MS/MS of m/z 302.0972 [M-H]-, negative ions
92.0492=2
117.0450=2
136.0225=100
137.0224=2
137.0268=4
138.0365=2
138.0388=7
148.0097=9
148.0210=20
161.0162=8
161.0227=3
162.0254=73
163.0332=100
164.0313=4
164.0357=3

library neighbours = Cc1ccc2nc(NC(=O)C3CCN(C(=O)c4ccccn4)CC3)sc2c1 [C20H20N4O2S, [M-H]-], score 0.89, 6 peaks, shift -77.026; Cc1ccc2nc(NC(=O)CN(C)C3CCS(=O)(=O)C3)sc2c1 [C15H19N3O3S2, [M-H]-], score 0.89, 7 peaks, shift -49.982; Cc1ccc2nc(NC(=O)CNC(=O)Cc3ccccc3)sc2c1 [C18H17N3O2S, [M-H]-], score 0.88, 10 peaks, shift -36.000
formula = C15H17N3O2S
fragments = 163.0332 C8H7N2S-; 162.0254 C8H6N2S-; 148.0210 C8H6NS-; 148.0097 C7H4N2S-; 136.0225 C7H6NS-
groups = amide, lactam, benzene ring, thiazole
smiles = Cc1ccc2nc(NC(=O)C3CCCCC(=O)N3)sc2c1
instrument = Bruker timsTOF Pro 2
collision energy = 60 eV
ccs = 175.9
